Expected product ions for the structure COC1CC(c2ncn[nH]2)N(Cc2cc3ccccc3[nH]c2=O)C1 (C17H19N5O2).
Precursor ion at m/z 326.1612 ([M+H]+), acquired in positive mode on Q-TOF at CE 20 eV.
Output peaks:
Large (over 30%): 158.0605 / 257.1290 / 326.1621 | Medium (5 to 30%): 169.1090 / 225.1029 | Small (up to 5%): 167.0932 / 227.0935
Collision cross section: 175.4
